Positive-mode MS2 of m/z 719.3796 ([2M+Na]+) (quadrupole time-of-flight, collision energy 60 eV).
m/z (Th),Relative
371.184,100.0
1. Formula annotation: C21H24N4O
